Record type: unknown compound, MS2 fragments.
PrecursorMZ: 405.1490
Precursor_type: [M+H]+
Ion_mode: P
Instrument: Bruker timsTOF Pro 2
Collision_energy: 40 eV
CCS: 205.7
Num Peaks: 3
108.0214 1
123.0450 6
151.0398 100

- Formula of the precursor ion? C20H25N2O5S+
- The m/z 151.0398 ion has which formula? C8H7O3+
- Loss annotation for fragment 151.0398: C12H18N2O2S
- Based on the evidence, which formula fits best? C20H24N2O5S
- Count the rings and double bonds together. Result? 10
- Can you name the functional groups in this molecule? ester; amide; methoxy; benzene ring; thiazole
- Resolved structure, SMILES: COC(=O)Cc1csc(N(C)C(=O)c2ccc(OC3CCCC3)c(OC)c2)n1
